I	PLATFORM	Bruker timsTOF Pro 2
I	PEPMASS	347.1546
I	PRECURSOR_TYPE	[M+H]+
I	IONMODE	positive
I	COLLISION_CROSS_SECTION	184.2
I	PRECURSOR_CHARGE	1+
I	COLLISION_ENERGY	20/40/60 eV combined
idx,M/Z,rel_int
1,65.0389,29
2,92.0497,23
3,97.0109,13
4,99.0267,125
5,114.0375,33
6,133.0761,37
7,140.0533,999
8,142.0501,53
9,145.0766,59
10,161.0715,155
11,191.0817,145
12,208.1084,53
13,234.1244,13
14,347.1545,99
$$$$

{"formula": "C17H22N4O2S", "smiles": "N1(c2ncccc2C(=O)NC(C)c2sc(C)nc2C)CCOCC1"}
